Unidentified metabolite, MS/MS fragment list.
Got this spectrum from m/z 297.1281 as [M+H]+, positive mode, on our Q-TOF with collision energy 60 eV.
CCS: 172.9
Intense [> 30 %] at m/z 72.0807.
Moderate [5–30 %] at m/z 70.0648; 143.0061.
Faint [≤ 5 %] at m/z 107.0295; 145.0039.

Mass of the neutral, [M+H]+ basis: 297.1281 - 1.0073 = 296.1208 Da
My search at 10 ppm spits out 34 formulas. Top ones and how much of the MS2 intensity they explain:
C14H18ClFN4 +1.4 ppm, 98%
C12H14F2N6O +3.7 ppm, 98%
C12H17FN6S -3.8 ppm, 98%
C10H20N2O8 -3.9 ppm, 96%
Equally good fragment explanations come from C14H18ClFN4 and C12H14F2N6O. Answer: C14H18ClFN4, with +1.4 ppm error and RDBE 7.
Peak-by-peak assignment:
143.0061 C7H5ClF+, loss of C7H14N4
107.0295 C7H4F+, loss of C7H15ClN4
72.0807 C4H10N+, loss of C10H9ClFN3
70.0648 C4H8N+, loss of C10H11ClFN3
These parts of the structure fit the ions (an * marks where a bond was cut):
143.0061 *Cc1ccc(Cl)cc1F
107.0295 *Cc1ccc(*)cc1F
72.0807 *CCN(C)C
70.0648 *CCN(C)C
Annotation: CN(C)CCn1cc(NCc2ccc(Cl)cc2F)cn1, C14H18ClFN4
